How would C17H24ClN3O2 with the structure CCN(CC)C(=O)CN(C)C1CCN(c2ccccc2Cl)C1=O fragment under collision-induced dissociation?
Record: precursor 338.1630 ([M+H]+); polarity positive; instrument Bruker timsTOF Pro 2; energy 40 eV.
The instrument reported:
#m/z|height [%]|label
70.0651|5|C4H8N+
72.0810|26|C4H10N+
130.0653|2|C9H8N+
138.0110|21|C7H5ClN+
140.0267|4|C7H7ClN+
166.0424|13|C9H9ClN+
171.1497|11|C9H19N2O+
194.0374|13|C10H9ClNO+
209.0846|96|C11H14ClN2+
237.0794|100|C12H14ClN2O+
CCS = 178.7
